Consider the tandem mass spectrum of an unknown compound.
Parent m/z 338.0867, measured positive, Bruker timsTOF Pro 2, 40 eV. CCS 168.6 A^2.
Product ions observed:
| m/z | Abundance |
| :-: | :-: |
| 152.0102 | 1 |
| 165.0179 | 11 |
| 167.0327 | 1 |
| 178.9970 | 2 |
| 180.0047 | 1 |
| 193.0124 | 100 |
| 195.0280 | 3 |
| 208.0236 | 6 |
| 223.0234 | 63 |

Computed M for [M+H]+: 338.0867 - 1.0073 = 337.0794
Of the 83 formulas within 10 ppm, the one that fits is C16H16FNO4S (+3.0 ppm, RDBE 9).
Product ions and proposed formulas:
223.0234 C11H8FO2S+, loss of C5H9NO2
208.0236 C10H7FNOS+, loss of C6H10O3
195.0280 C10H8FOS+, loss of C6H9NO3
193.0124 C10H6FOS+, loss of C6H11NO3
Pieces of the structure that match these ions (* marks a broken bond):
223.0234 *Cc1c(C(=O)OC)sc2cccc(F)c12
195.0280 *Cc1c(C(*)=O)sc2cccc(F)c12
193.0124 *Cc1c(C(*)=O)sc2cccc(F)c12
The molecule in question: methyl 4-fluoro-3-{[(oxolan-2-yl)formamido]methyl}-1-benzothiophene-2-carboxylate (C16H16FNO4S), SMILES c1(C(=O)OC)sc2cccc(F)c2c1CNC(=O)C1CCCO1.
